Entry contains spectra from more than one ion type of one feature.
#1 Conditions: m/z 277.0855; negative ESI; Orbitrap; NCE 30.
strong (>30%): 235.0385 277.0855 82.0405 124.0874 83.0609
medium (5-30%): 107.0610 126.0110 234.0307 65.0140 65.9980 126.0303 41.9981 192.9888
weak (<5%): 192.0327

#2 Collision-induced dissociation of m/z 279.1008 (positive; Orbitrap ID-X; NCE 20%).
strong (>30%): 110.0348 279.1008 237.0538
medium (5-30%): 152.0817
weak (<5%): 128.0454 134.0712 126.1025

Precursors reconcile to 278.0928 from 277.0855 as [M-H]-; 278.0935 from 279.1008 as [M+H]+.
1. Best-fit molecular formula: C13H15ClN4O
2. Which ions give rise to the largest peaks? from the [M-H]- precursor, 235.0385 C10H8ClN4O-; 126.0110 C6H5ClN-; 124.0874 C6H10N3-; 107.0610 C6H7N2-; 82.0405 C3H4N3-
3. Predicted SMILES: CC(C)n1ncc(C(=O)Nc2ccc(Cl)cc2)c1N
